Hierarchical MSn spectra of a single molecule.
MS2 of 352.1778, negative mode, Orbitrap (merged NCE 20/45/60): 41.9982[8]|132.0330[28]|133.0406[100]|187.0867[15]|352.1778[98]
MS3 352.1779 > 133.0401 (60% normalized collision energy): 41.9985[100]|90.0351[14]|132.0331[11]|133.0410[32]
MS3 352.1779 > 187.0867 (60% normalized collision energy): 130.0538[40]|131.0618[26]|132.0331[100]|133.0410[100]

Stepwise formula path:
C19H22N5O2- -(C12H17N3O)-> C7H5N2O-
C19H22N5O2- -(C8H11N3O)-> C11H11N2O-
Adduct	[M-H]-
Formula	C19H23N5O2
Smiles	CCn1nc(C)cc1C(=O)N1CCC(n2c(=O)[nH]c3ccccc32)CC1
